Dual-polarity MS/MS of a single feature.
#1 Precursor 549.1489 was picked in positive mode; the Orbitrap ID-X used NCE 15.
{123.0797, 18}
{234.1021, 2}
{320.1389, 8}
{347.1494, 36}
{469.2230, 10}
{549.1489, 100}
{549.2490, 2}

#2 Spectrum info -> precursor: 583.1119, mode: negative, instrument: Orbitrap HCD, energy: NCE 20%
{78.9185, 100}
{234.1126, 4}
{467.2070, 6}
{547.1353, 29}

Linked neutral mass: 548.1416 from 549.1489 as [M+H]+, 548.1425 from 583.1119 as [M+Cl]-
{"formula": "C28H29BrN4O3", "fragments": "from the [M+Cl]- precursor, 547.1353 C28H28BrN4O3-; 467.2070 C28H27N4O3-; 234.1126 C13H16NO3-; 78.9185 Br-", "smiles": "C1(NC(Cc2ccc(Nc3nccc4ccncc34)cc2)C(=O)OCC)=C(Br)C(=O)C12CCCCC2", "name": "Zaurategrast ethyl ester"}
